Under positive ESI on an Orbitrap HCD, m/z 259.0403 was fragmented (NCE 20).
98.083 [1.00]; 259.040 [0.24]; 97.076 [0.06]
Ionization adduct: [M+H]+
Formulas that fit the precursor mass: C11H12Cl2N2O (+1.4 ppm), C7H7FN6O2S (-1.9 ppm), C10H6N6OS (+2.5 ppm), C6H11FN2O6S (+3.2 ppm); 18 CHNOPSFCl formulas within 5 ppm
From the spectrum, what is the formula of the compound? C11H12Cl2N2O
Ion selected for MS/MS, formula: C11H13Cl2N2O+
Main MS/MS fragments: 98.083 C5H10N2+; 97.076 C5H9N2+
How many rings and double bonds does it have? 6
Write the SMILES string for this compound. CC(Oc1c(Cl)cccc1Cl)C1=NCCN1
Can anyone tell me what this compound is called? Lofexidine
